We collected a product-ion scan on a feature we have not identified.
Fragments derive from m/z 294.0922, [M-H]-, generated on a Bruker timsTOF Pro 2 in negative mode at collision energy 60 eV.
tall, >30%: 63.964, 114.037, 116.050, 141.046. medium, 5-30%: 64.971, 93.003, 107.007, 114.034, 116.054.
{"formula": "C13H17N3O3S", "smiles": "CCNS(=O)(=O)CCNC(=O)c1cccc2cc[nH]c12", "name": "N-[2-(ethylsulfamoyl)ethyl]-1H-indole-7-carboxamide"}
